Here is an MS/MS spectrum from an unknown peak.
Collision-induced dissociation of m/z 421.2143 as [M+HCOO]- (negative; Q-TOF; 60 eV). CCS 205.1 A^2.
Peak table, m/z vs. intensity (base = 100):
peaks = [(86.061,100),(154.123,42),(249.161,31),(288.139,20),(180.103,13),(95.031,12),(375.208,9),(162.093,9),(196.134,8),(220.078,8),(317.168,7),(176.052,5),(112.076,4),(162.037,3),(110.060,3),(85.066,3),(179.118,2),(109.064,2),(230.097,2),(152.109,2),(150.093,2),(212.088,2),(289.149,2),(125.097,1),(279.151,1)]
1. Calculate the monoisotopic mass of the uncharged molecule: 376.2162
2. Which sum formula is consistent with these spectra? C21H29FN2O3
3. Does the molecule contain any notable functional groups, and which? amide, benzene ring, piperidine, aryl fluoride
4. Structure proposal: CC(C)C(=O)N1CCC(C(=O)NC2(c3cccc(F)c3)CCOCC2)CC1
